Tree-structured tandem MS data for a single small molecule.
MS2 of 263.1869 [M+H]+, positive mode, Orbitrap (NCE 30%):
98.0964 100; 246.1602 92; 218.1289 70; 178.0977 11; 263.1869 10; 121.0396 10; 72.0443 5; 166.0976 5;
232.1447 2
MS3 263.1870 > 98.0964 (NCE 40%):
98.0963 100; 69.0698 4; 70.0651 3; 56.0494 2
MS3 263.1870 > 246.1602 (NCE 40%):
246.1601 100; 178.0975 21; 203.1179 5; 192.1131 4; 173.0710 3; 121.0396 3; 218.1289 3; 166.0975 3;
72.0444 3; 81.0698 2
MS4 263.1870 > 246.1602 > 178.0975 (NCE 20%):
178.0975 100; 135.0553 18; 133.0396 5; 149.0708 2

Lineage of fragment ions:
C14H23N4O+ -(C8H11N3O)-> C6H12N+
C14H23N4O+ -(H3N)-> C14H20N3O+ -(C5H8)-> C9H12N3O+
{"formula": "C14H22N4O", "smiles": "c1(C(=O)N(C)C)ccc(N2CCC(CCN)C2)nc1"}
